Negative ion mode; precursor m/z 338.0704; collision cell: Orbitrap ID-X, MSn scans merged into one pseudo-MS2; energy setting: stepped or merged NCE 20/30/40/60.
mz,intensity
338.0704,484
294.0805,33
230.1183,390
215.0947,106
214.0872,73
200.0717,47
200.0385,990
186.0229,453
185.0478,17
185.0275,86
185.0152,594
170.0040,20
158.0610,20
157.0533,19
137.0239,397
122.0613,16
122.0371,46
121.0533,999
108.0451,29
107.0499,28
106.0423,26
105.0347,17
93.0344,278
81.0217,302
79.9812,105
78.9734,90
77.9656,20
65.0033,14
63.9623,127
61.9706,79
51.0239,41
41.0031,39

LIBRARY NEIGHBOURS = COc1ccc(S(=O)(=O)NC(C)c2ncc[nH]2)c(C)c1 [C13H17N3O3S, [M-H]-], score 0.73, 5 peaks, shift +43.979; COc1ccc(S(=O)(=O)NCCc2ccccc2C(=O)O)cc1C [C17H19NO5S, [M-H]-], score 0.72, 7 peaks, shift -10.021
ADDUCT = [M-H]-
NEUTRAL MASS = 339.0777
CANDIDATE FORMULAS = C15H17NO6S (+0.1 ppm), C13H19F2NO3S2 (+0.7 ppm), C10H15ClF5N3O2 (+1.1 ppm), C9H18N5O5PS (+3.1 ppm), C9H20Cl2FN3O5 (+3.8 ppm); 43 CHNOPSFCl formulas within 5 ppm
FORMULA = C15H17NO6S
FRAGMENTS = 200.0385 C8H10NO3S-, 186.0229 C7H8NO3S-, 185.0152 C7H7NO3S-, 137.0239 C7H5O3-, 121.0533 C7H7NO-, 93.0344 C6H5O-, 79.9812 H2NO2S-, 63.9623 O2S-
SMILES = COc1ccc(S(=O)(=O)NCc2cc(C(=O)O)c(C)o2)cc1C
